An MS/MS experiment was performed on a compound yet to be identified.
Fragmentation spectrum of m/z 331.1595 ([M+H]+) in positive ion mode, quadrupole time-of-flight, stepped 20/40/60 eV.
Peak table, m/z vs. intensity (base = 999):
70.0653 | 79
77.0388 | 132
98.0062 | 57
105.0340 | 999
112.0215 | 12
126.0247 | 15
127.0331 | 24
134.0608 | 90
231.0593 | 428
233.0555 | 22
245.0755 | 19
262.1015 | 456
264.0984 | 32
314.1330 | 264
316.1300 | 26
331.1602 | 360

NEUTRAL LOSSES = H3N (ammonia) to 314.1330
FORMULA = C17H22N4OS
NAME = N-[(4-{[(3-aminocyclobutyl)(methyl)amino]methyl}-1,3-thiazol-2-yl)methyl]benzamide
SMILES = CN(Cc1csc(CNC(=O)c2ccccc2)n1)C1CC(N)C1
